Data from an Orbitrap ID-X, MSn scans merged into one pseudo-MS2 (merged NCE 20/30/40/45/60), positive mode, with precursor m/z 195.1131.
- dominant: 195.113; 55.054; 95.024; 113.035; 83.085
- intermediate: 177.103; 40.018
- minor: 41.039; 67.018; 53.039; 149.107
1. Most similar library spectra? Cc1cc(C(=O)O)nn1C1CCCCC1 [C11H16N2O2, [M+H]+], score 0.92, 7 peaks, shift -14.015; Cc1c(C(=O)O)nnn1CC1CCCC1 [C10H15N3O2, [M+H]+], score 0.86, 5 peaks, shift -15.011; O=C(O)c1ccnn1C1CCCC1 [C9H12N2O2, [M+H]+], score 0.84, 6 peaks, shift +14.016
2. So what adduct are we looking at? [M+H]+
3. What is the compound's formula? C10H14N2O2
4. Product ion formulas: 113.035 C4H5N2O2+, 95.024 C4H3N2O+, 55.054 C4H7+
5. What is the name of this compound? 1-cyclohexyl-1H-pyrazole-3-carboxylic acid
6. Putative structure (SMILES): O=C(O)c1ccn(C2CCCCC2)n1
